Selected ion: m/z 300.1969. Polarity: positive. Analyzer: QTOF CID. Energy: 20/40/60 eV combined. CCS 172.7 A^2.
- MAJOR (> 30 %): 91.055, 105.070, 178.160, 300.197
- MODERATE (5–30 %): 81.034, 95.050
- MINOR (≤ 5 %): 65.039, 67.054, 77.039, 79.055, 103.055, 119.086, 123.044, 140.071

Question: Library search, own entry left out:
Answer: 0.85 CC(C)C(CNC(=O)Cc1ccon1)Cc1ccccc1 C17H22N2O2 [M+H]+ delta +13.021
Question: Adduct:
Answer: [M+H]+
Question: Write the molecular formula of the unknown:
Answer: C19H25NO2
Question: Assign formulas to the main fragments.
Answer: 178.160 C12H20N+, 105.070 C8H9+, 95.050 C6H7O+, 91.055 C7H7+, 81.034 C5H5O+
Question: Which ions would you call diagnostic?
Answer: 91.055 = benzyl/tropylium, 77.039 = phenyl
Question: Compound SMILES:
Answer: CC(C)C(CNC(=O)CCc1ccoc1)Cc1ccccc1
